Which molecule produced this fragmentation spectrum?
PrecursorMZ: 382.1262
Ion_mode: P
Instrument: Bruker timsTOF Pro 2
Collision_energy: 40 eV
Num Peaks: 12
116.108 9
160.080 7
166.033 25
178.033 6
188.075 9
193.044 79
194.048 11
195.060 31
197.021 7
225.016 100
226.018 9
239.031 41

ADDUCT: [M+H]+
FORMULA: C17H23N3O3S2
SMILES: Cc1sc2nc(CSCC(=O)N3CC(C)OC(C)C3)[nH]c(=O)c2c1C
